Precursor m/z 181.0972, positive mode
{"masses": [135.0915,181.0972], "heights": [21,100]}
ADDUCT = [M+H]+
NEUTRAL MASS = 180.0899
FORMULA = C9H12N2O2
FRAGMENTS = 135.0915 C8H11N2+
NEUTRAL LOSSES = CH2O2 (formic acid (or H2O + CO)) to 135.0915
RDBE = 5
SMILES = Cn1cc2c(n1)CCCC2C(=O)O
INSTRUMENT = Orbitrap ID-X
COLLISION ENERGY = NCE 20
